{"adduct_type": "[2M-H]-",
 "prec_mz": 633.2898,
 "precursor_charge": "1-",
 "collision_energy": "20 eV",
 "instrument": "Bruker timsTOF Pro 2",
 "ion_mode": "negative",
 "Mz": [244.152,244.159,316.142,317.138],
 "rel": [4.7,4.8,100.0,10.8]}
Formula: C15H19N5O3
Fragments: 316.142 C15H18N5O3-; 244.159 C13H18N5-
Smiles: Cn1nnc2c(C(=O)N(CC(=O)O)C3CCCCC3)ccnc21
